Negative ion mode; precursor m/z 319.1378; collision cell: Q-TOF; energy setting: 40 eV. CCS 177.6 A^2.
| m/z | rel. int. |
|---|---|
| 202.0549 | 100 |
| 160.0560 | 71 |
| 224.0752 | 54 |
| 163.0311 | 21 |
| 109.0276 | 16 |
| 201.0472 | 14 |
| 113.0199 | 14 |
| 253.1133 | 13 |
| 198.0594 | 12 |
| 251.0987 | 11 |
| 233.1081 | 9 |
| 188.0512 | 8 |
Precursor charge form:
[M-H]-
Molecular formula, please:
C16H18F2N4O
Canonical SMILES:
Cc1n[nH]nc1C(=O)N(Cc1cc(F)ccc1F)C1CCCC1
